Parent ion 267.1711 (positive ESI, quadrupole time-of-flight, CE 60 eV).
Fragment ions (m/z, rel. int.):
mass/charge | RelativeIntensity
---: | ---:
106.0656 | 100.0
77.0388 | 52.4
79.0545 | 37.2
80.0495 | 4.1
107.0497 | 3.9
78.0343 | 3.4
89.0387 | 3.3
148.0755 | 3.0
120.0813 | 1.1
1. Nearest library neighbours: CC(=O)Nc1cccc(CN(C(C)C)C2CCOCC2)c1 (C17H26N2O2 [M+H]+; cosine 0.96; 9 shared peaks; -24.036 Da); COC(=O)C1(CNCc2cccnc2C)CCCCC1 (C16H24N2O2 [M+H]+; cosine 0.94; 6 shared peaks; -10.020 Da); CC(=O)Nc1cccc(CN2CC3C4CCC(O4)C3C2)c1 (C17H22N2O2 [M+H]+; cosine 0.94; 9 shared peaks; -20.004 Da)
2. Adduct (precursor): [M+H]+
3. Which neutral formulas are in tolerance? C7H22N8OS (+0.4 ppm), C14H22N2O3 (+2.9 ppm), C12H27O4P (-3.3 ppm), C12H19FN6 (-6.4 ppm), C7H19FN8O2 (+8.7 ppm); 13 CHNOPSFCl formulas within 10 ppm
4. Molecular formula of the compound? C14H22N2O3
5. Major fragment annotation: 106.0656 C7H8N+; 89.0387 C7H5+; 80.0495 C5H6N+; 79.0545 C6H7+; 77.0388 C6H5+
6. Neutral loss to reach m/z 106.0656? C7H15NO3
7. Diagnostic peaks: 77.0388 = phenyl
8. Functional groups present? amide, alcohol, methoxy, tertiary amine, benzene ring
9. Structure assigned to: N-(3-{[(2-hydroxy-3-methoxypropyl)(methyl)amino]methyl}phenyl)acetamide
10. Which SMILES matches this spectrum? N(C(C)=O)c1cccc(CN(C)CC(O)COC)c1
